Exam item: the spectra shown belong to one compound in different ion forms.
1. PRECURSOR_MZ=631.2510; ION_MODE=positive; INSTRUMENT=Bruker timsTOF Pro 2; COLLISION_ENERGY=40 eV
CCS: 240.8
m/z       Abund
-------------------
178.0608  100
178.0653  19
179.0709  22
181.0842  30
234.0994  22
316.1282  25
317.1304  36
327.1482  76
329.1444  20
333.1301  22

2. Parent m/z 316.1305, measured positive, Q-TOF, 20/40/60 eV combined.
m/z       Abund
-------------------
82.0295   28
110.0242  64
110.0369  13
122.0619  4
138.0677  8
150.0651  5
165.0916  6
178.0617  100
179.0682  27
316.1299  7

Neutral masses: 315.1219 from 631.2510 as [2M+H]+, 315.1232 from 316.1305 as [M+H]+.
Formula: C16H17N3O4
Fragments: from the [M+H]+ precursor, 178.0617 C8H8N3O2+; 165.0916 C10H13O2+; 138.0677 C6H8N3O+; 110.0369 C4H4N3O+; 82.0295 C4H4NO+
Smiles: CCOc1ccc(OC(C)c2nnc(-c3ocnc3C)o2)cc1
Name: 2-[1-(4-ethoxyphenoxy)ethyl]-5-(4-methyl-1,3-oxazol-5-yl)-1,3,4-oxadiazole
